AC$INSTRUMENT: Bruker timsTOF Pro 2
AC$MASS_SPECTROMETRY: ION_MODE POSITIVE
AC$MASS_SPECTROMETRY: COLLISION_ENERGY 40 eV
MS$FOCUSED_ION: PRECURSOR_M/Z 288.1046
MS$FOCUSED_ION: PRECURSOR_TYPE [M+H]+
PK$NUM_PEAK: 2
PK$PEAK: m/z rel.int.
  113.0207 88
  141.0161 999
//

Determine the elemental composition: C13H15F2NO4. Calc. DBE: 6. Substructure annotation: ester, amide, alcohol, benzene ring, aryl fluoride. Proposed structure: CCOC(=O)C(C)(O)CNC(=O)c1ccc(F)cc1F. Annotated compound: ethyl 3-[(2,4-difluorophenyl)formamido]-2-hydroxy-2-methylpropanoate.
